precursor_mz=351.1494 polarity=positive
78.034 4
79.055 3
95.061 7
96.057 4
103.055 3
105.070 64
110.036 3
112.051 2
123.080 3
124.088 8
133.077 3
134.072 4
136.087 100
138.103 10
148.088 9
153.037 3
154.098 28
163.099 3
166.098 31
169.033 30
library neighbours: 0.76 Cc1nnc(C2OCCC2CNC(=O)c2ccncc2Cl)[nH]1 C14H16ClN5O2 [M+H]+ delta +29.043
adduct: [M+H]+
neutral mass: 350.1413
candidate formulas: C16H20ClFN6 (-0.2 ppm), C16H22N4O3S (+2.5 ppm), C15H27ClN2O3S (-2.8 ppm), C11H26ClF2N4O2P (-8.2 ppm); 71 CHNOPSFCl formulas within 10 ppm
formula: C16H22N4O3S
fragments: 166.098 C8H12N3O+; 136.087 C7H10N3+; 105.070 C8H9+
rdbe: 8
groups: sulfonamide; benzene ring
smiles: Cc1nnc(C2OCCC2CNS(=O)(=O)c2ccc(C)c(C)c2)[nH]1
instrument: Bruker timsTOF Pro 2
collision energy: 40 eV
ccs: 180.2
